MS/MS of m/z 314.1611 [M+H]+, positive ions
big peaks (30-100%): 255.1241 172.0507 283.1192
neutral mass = 313.1539
candidate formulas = C16H19N5O2 (-0.2 ppm), C12H24FNO7 (+0.5 ppm), C11H22F3N5S (-3.1 ppm), C11H19F4N5O (+4.0 ppm), C15H23NO6 (+4.1 ppm); 13 CHNOPSFCl formulas within 5 ppm
formula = C16H19N5O2
fragments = 283.1192 C15H15N4O2+; 255.1241 C14H15N4O+; 172.0507 C9H6N3O+
smiles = CNC(=O)C1CCCCN1C(=O)c1cccc(-c2ncn[nH]2)c1
instrument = Orbitrap ID-X
collision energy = 20% (normalized)
